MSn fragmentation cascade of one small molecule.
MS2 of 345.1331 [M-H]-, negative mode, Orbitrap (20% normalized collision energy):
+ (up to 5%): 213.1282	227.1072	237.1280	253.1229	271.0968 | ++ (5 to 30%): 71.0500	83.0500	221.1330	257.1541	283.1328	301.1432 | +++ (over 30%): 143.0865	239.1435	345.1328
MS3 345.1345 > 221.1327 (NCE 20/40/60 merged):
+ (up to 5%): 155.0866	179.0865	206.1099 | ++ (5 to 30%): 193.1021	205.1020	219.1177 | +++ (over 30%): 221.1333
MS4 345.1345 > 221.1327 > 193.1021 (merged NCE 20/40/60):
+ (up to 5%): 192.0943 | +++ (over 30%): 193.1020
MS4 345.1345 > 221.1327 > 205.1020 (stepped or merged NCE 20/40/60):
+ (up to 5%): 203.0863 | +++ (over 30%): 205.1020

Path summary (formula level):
C19H21O6- -(C2H4O6)-> C17H17- -(C2H4)-> C15H13-
C19H21O6- -(C2H4O6)-> C17H17- -(CH4)-> C16H13-
1. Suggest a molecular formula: C19H22O6
2. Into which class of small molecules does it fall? Prenol lipids / Diterpenoids
3. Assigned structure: C=C1CC23CC1(O)CCC2C12C=CC(O)C(C)(C(=O)O1)C2C3C(=O)O
4. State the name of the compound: Gibberellins
5. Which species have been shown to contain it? Prunus persica, Prunus davidiana, Prunus cerasus, Prunus avium and 21 more
